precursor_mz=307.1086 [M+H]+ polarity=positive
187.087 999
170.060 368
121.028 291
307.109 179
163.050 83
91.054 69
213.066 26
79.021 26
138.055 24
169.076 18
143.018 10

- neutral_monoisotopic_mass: 306.1004
- Predicted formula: C18H14N2O3
- Annotate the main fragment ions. 187.087 C11H11N2O+; 170.060 C11H8NO+; 121.028 C7H5O2+
- List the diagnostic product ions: 91.054 = benzyl/tropylium
- In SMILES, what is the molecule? c1(C(=O)NN=Cc2c(O)ccc3ccccc23)ccccc1O
- Compound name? HNASH
- Instrument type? Orbitrap ID-X
- Collision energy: NCE 20%
